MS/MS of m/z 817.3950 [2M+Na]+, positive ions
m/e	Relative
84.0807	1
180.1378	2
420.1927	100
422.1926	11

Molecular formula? C19H31N3O4S. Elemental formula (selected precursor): C38H62N6NaO8S2+. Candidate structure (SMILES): O=C(C1CC1)N1CCN(S(=O)(=O)C2CCCN(C(=O)C3CCCC3)C2)CC1. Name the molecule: 1-[(1-cyclopentanecarbonylpiperidin-3-yl)sulfonyl]-4-cyclopropanecarbonylpiperazine. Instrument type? Bruker timsTOF Pro 2. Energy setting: 60 eV. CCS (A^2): 276.0.
